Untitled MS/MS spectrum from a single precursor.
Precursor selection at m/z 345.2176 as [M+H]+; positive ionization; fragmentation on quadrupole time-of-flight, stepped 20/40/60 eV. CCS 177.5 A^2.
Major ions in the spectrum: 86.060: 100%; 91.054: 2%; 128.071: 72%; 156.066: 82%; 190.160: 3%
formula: C20H28N2O3
smiles: CC(=O)N1CCOCC1C(=O)NCC1(Cc2ccccc2)CCCC1
name: 4-acetyl-N-[(1-benzylcyclopentyl)methyl]morpholine-3-carboxamide
